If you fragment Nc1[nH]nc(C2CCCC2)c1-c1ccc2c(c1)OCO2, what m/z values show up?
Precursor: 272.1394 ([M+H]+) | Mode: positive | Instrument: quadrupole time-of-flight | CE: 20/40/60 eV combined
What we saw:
119.0607(11%)[C7H7N2+]  129.0451(6%)  132.0448(7%)  146.0720(8%)[C8H8N3+]  147.0558(13%)  174.0668(12%)[C9H8N3O+]  204.0777(21%)[C10H10N3O2+]  272.1401(100%)[C15H18N3O2+]
